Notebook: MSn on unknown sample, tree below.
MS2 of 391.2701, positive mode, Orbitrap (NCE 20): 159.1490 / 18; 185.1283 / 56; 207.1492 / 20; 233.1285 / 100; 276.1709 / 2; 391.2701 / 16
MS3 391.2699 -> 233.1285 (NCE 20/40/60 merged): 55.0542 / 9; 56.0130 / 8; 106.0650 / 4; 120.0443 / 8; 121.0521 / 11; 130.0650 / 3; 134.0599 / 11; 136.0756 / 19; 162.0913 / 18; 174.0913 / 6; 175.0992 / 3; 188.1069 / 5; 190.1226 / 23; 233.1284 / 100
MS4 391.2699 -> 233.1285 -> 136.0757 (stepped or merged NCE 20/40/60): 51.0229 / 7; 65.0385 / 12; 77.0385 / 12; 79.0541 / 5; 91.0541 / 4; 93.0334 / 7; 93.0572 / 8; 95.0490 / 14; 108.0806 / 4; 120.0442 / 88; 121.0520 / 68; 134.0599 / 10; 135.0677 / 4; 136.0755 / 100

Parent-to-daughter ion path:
C21H35N4O3+ -(C8H18N2O)-> C13H17N2O2+ -(C5H7NO)-> C8H10NO+
Which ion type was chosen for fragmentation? [M+H]+. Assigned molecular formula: C21H34N4O3. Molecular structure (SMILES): c1(OC)ccccc1N1CCC(NC(=O)NCCN2CCOC(C)(C)C2)CC1.
